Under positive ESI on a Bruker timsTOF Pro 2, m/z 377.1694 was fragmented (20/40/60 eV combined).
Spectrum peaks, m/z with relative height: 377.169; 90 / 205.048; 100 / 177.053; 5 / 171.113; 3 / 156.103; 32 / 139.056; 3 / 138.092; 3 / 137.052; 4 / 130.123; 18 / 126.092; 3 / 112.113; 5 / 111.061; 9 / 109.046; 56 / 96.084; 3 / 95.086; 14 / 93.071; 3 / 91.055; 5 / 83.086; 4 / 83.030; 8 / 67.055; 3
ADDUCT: [M+H]+
FORMULA: C17H23F3N2O4
GROUPS: alcohol, methoxy, urea, benzene ring, pyrrolidine, trifluoromethyl
SMILES: COc1cccc(OC(F)(F)F)c1CNC(=O)N1CC(C)C(C)(CO)C1
